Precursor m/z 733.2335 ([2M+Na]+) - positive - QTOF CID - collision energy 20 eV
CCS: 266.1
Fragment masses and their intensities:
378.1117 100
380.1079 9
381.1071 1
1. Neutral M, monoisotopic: 355.1215
2. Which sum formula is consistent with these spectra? C16H17N7OS
3. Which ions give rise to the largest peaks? 378.1117 C16H17N7NaOS+
